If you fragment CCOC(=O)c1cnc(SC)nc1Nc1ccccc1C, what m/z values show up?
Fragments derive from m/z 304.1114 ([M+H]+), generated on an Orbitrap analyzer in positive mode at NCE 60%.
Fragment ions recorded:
| Peak m/z | norm. int. | assignment |
| ---: | ---: | ---: |
| 185.071 | 1.00 |  |
| 130.065 | 0.17 |  |
| 158.060 | 0.17 |  |
| 142.065 | 0.17 |  |
| 258.069 | 0.16 | C13H12N3OS+ |
| 157.076 | 0.12 |  |
| 203.081 | 0.11 |  |
| 156.068 | 0.09 |  |
| 225.090 | 0.07 |  |
| 115.054 | 0.07 |  |
| 159.092 | 0.06 |  |
